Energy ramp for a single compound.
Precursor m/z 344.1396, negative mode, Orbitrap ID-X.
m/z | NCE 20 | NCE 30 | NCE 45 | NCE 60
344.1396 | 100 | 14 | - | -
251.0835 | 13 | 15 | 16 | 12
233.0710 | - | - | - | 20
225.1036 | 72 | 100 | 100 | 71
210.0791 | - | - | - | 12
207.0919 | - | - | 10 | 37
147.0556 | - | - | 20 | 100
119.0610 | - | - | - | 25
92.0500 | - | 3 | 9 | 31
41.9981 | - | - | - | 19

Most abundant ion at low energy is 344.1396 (C21H18N3O2-); at high energy it is 147.0556 (C8H7N2O-).
ADDUCT: [M-H]-
FRAGMENTS: 251.0835 C15H11N2O2-, 233.0710 C15H9N2O-, 225.1036 C14H13N2O-, 210.0791 C13H10N2O-, 207.0919 C14H11N2-, 147.0556 C8H7N2O-, 119.0610 C7H7N2-, 92.0500 C6H6N-
FORMULA: C21H19N3O2
SMILES: Cc1cc(NC(=O)Nc2ccccc2)ccc1NC(=O)c1ccccc1
